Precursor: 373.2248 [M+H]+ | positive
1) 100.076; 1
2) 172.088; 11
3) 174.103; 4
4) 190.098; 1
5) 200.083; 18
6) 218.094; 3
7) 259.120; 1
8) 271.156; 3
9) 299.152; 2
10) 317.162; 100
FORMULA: C20H28N4O3
FRAGMENTS: 317.162 C16H21N4O3+; 200.083 C11H10N3O+; 172.088 C10H10N3+
NEUTRAL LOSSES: C4H8 (butene) to 317.162
SMILES: Cc1nn(C(C)(C)C)c2nc(C3CC3)cc(C(=O)N3CC(O)CC3CO)c12
INSTRUMENT: Bruker timsTOF Pro 2
COLLISION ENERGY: 40 eV
